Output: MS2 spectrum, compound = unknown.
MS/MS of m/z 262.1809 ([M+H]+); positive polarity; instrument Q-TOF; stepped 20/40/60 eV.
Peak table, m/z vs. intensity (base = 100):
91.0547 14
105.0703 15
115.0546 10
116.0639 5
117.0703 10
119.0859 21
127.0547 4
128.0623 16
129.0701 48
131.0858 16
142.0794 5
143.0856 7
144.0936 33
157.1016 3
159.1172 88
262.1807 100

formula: C16H23NO2
smiles: Cc1ccc(C2CCCN2CCCC(=O)O)cc1C
